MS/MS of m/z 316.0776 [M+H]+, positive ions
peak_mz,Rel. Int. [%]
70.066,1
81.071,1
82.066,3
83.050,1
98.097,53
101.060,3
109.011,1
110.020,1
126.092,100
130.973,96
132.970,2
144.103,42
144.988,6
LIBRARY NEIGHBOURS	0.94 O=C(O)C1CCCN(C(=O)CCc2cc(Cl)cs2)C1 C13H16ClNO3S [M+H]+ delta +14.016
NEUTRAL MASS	315.0696
FORMULA	C14H18ClNO3S
FRAGMENTS	144.988 C6H6ClS+; 144.103 C7H14NO2+; 130.973 C5H4ClS+; 126.092 C7H12NO+; 98.097 C6H12N+
SMILES	CC1C(C(=O)O)CCCN1C(=O)CCc1cc(Cl)cs1
NAME	rac-(2R,3R)-1-[3-(4-chlorothiophen-2-yl)propanoyl]-2-methylpiperidine-3-carboxylic acid
INSTRUMENT	Bruker timsTOF Pro 2
COLLISION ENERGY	40 eV
CCS	162.4
